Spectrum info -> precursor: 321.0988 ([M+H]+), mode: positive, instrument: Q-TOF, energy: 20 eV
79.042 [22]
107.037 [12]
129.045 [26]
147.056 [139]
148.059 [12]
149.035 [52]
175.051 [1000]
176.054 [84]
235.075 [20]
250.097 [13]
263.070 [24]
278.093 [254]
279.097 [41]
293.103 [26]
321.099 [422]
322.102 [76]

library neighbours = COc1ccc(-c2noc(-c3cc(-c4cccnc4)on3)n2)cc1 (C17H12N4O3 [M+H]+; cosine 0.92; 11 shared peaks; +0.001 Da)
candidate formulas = C12H15F3N4OS (-1.1 ppm), C12H21ClF3O2P (-1.4 ppm), C17H12N4O3 (+1.8 ppm); 72 CHNOPSFCl formulas within 10 ppm
formula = C17H12N4O3
fragments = 175.051 C9H7N2O2+; 147.056 C8H7N2O+
smiles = COc1ccc(-c2noc(-c3cc(-c4ccncc4)on3)n2)cc1
